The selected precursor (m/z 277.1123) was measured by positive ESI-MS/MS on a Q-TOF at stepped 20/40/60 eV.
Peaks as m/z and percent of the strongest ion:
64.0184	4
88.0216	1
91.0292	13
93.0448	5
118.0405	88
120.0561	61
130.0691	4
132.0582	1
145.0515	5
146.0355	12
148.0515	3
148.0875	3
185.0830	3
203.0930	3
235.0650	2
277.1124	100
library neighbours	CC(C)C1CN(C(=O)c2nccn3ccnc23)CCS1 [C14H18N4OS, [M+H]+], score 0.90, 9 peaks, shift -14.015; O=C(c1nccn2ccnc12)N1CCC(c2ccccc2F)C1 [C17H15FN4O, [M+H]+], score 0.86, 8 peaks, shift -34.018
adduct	[M+H]+
candidate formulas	C13H16N4OS (+2.0 ppm), C10H14F2N4O3 (+5.9 ppm), C12H20O5S (+6.8 ppm); 24 CHNOPSFCl formulas within 10 ppm
formula	C13H16N4OS
smiles	CC1CN(C(=O)c2nccn3ccnc23)CC(C)S1
name	4-{imidazo[1,2-a]pyrazine-8-carbonyl}-2,6-dimethylthiomorpholine
